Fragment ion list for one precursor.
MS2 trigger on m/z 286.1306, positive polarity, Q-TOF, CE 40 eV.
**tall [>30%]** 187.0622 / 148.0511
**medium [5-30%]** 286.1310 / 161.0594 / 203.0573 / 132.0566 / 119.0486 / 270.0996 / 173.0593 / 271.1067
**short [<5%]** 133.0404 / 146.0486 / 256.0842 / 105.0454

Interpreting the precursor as [M+H]+ gives M = 286.1306 - 1.0073, i.e. 285.1233 Da.
Taking C14H15N5O2 from the 21 candidates at 10 ppm (+2.6 ppm error, RDBE 10).
What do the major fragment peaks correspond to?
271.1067 C13H13N5O2+, loss of a methyl radical (CH3)
270.0996 C13H12N5O2+, loss of CH4
148.0511 C7H6N3O+, loss of C7H10N2O
132.0566 C7H6N3+, loss of C7H10N2O2
Likely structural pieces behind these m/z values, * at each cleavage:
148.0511 *n1cnc2cnccc2c1=O
Note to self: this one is CC(C)(C)c1nc(Cn2cnc3cnccc3c2=O)no1, C14H15N5O2.
